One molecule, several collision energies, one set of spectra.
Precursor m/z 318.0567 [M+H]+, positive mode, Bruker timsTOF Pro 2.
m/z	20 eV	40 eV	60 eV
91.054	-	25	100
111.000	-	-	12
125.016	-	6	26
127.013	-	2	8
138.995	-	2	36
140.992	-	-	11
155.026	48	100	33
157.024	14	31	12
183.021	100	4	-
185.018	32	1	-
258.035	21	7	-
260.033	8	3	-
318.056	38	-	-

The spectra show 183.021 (C9H8ClO2+) as the strongest signal at low energy, with 91.054 (C7H7+) taking its place at high energy.
fragments	258.035 C11H13ClNO2S+, 183.021 C9H8ClO2+, 155.026 C8H8ClO+, 138.995 C7H4ClO+, 125.016 C7H6Cl+, 111.000 C6H4Cl+, 91.054 C7H7+
formula	C13H16ClNO4S
smiles	COC(=O)C(c1cccc(Cl)c1)N1CCS(=O)(=O)CC1
